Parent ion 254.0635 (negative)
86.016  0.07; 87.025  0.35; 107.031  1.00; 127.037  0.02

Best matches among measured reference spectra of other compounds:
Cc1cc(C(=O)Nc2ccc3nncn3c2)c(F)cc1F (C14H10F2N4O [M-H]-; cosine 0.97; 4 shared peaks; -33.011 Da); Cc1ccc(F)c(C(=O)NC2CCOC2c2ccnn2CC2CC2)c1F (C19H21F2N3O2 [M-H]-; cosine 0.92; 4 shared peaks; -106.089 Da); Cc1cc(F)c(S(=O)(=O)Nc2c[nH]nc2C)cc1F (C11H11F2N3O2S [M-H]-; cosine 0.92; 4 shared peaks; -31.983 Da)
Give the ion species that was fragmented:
[M-H]-
What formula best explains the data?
C12H11F2NO3
Main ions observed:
86.016 C7H2-
Deduced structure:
Cc1cc(F)c(C(=O)NC2(C(=O)O)CC2)cc1F
Instrument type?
Bruker timsTOF Pro 2
Collision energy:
60 eV
CCS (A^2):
158.9
